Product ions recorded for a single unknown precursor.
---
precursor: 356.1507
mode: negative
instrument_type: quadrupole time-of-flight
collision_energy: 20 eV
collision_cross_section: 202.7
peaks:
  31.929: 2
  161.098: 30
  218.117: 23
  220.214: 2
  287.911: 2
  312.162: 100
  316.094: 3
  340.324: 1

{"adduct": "[M-H]-", "formula": "C20H23NO5", "smiles": "Cc1oc(CN(C)C(=O)C2(c3ccccc3)CCOCC2)cc1C(=O)O"}
